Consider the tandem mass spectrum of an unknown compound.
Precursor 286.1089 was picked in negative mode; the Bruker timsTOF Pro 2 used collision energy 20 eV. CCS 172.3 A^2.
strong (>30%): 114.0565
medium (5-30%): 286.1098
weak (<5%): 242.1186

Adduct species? [M-H]-. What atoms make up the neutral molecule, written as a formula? C16H17NO4. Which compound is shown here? 1-[2-(6-methyl-1-benzofuran-3-yl)acetyl]pyrrolidine-2-carboxylic acid. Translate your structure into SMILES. C(C(=O)N1CCCC1C(=O)O)c1coc2cc(C)ccc12.
